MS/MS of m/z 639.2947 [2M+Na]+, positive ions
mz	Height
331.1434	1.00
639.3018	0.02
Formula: C16H21FN2O3
Rdbe: 7
Instrument: Bruker timsTOF Pro 2
Collision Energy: stepped 20/40/60 eV
Ccs: 245.6
